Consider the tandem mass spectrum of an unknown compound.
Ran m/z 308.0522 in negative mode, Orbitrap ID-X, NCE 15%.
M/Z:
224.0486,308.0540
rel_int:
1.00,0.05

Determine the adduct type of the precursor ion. [M-H]-
Mass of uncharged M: 309.0590
What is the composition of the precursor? C15H15ClNO2S-
Which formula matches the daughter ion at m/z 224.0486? C11H11ClNO2-
Identify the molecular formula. C15H16ClNO2S
Substructure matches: amide, alcohol, benzene ring, thiophene, aryl chloride
Identify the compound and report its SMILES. c1ccc(C(O)CNC(=O)CCc2cccc(Cl)c2)s1
